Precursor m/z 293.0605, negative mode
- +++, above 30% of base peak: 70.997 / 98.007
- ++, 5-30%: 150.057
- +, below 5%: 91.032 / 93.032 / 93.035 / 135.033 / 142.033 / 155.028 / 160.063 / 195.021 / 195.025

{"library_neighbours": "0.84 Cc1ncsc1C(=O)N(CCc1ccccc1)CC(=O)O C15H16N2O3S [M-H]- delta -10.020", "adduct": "[M-H]-", "neutral_mass": "294.0674", "formula": "C13H14N2O4S", "fragments": "155.028 C6H7N2OS-, 150.057 C8H8NO2-, 98.007 C4H4NS-", "groups": "carboxylic acid, amide, furan, thiazole", "smiles": "Cc1ncsc1C(=O)N(C)Cc1cc(C(=O)O)c(C)o1", "instrument": "Bruker timsTOF Pro 2", "collision_energy": "40 eV", "ccs": "176.5"}
